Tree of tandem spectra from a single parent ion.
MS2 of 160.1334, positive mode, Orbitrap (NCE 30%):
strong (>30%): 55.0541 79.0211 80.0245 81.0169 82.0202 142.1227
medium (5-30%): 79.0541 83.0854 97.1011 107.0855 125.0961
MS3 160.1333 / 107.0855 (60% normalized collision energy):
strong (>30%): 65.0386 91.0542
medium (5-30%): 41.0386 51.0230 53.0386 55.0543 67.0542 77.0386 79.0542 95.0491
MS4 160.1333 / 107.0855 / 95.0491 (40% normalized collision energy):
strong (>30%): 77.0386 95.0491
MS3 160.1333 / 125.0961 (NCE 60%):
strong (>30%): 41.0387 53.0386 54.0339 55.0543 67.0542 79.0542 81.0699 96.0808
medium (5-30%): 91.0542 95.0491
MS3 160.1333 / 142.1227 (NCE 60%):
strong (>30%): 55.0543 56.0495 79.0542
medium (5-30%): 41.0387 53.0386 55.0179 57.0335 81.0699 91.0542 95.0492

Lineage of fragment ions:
C8H18NO2+, minus H7NO2 gives C8H11+
C8H18NO2+, minus H5NO gives C8H13O+
C8H18NO2+, minus H2O gives C8H16NO+
Q: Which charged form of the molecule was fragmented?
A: [M+H]+
Q: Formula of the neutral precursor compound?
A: C8H17NO2
Q: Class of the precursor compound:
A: Lipids and lipid-like molecules > Fatty Acyls > Fatty acids and conjugates
Q: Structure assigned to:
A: 8-Aminooctanoic acid
Q: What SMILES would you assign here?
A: NCCCCCCCC(=O)O
